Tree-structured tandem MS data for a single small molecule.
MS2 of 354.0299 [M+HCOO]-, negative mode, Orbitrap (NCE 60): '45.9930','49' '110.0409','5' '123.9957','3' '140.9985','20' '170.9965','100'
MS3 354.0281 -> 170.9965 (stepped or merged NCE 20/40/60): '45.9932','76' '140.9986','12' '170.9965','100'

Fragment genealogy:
C14H10ClFN3O5- -(C8H6FNO3)-> C6H4ClN2O2-
Proposed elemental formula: C13H9ClFN3O3. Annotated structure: O=C(Nc1ccc(F)cc1)Nc1ccc(Cl)c([N+](=O)[O-])c1. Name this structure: DTHIB.
